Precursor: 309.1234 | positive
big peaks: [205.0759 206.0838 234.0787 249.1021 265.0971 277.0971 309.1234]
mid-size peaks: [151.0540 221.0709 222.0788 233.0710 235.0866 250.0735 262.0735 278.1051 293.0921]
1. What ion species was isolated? [M+H]+
2. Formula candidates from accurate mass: C18H16N2O3 (+0.1 ppm), C11H21F4O3P (-1.0 ppm), C7H19ClF2N6O3 (-4.5 ppm); 22 CHNOPSFCl formulas within 5 ppm
3. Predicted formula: C18H16N2O3
4. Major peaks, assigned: 293.0921 C17H13N2O3+, 277.0971 C17H13N2O2+, 265.0971 C16H13N2O2+, 250.0735 C15H10N2O2+, 249.1021 C16H13N2O+, 235.0866 C15H11N2O+, 234.0787 C15H10N2O+, 233.0710 C15H9N2O+
5. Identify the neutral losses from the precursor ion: CH4O (methanol) to 277.0971
6. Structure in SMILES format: c1(-c2ccc(OC)cc2)cncnc1-c1ccc(OC)cc1O
7. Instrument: Orbitrap ID-X, MSn scans merged into one pseudo-MS2
8. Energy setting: NCE 20/40/60 merged
